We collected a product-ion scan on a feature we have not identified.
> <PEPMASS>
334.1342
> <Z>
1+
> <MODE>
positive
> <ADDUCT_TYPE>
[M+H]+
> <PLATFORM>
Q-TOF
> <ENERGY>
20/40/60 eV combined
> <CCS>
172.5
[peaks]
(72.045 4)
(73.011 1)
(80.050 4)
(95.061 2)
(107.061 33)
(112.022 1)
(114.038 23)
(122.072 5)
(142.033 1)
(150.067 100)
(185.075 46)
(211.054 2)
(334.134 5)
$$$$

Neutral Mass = 333.1259
Precursor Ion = C15H20N5O2S+
Fragments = 185.075 C8H13N2OS+, 150.067 C7H8N3O+, 122.072 C6H8N3+, 114.038 C5H8NS+, 107.061 C6H7N2+
Formula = C15H19N5O2S
Rdbe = 9
Groups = urea, morpholine, thiazole, pyrimidine
Smiles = Cc1csc(C2CN(C(=O)NCc3ccnc(C)n3)CCO2)n1
